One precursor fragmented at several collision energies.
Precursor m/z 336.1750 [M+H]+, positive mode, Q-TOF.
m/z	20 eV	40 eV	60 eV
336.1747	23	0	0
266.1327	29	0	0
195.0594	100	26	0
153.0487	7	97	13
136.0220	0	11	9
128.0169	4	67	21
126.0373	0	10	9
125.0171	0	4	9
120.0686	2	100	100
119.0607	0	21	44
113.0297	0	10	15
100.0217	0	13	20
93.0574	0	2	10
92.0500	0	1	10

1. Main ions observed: 266.1327 C13H20N3OS+, 195.0594 C9H11N2OS+, 153.0487 C7H9N2S+, 136.0220 C7H6NS+, 100.0217 C4H6NS+, 92.0500 C6H6N+
2. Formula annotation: C17H25N3O2S
3. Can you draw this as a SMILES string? CC(=O)N(c1nc(CN(CC2CCOC2)C2CC2)cs1)C1CC1
